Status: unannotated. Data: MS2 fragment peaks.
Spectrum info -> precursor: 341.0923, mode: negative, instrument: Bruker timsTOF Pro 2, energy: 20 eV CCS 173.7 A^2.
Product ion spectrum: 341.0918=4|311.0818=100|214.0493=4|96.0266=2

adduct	[M-H]-
formula	C16H14F4N2O2
groups	amide; alcohol; benzene ring; pyridine; trifluoromethyl; aryl fluoride
smiles	CC(CO)(NC(=O)c1cncc(F)c1)c1cccc(C(F)(F)F)c1
name	5-fluoro-N-{1-hydroxy-2-[3-(trifluoromethyl)phenyl]propan-2-yl}pyridine-3-carboxamide
